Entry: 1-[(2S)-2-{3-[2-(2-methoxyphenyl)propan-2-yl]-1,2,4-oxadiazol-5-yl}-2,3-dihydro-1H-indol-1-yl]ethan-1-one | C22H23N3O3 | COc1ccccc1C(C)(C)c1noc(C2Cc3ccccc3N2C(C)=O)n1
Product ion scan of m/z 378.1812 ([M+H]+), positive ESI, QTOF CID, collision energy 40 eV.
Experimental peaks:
strong (>30%): 118.0657 [C8H8N+] 121.0655 149.0969 [C10H13O+] 174.0924
medium (5-30%): 91.0545 [C7H7+] 159.0688 [C10H9NO+] 191.1190 [C11H15N2O+]
weak (<5%): 93.0703 [C7H9+] 109.0655 [C7H9O+] 120.0452 [C7H6NO+] 124.0765 134.0609 [C8H8NO+] 160.0763 [C10H10NO+] 164.1079 176.0976
